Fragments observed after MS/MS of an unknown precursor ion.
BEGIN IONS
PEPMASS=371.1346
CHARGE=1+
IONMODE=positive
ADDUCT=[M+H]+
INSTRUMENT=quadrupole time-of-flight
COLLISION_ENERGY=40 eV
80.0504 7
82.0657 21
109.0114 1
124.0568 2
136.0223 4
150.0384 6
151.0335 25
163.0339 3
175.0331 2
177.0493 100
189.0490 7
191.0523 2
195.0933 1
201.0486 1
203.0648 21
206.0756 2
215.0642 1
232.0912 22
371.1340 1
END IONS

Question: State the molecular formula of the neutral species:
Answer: C19H19FN4OS
Question: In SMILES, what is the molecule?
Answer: O=C(CN1CCN(c2nc3ccccc3s2)CC1)Nc1ccc(F)cc1
